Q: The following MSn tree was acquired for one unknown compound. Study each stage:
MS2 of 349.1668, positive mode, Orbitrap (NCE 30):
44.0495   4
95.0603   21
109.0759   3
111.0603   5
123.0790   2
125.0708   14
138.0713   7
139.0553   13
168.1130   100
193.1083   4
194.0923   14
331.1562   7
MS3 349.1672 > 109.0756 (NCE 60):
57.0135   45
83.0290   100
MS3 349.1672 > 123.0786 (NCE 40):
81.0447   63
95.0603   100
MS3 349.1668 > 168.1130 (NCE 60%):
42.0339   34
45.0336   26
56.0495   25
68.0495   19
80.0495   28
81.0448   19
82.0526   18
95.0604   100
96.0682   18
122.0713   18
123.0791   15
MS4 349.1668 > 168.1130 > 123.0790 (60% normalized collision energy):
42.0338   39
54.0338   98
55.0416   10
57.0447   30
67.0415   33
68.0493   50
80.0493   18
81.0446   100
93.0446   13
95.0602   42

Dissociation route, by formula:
C17H22FN4O3+ -(C11H13FN2O3)-> C6H9N2+
C17H22FN4O3+ -(C11H13FNO3)-> C6H9N3+
C17H22FN4O3+ -(C9H8FNO2)-> C8H14N3O+ -(C2H5O)-> C6H9N3+
adduct	[M+H]+
formula	C17H21FN4O3
smiles	O=C(NCc1ccc(CO)c(F)c1)N1CCOC(c2cnn(C)c2)C1
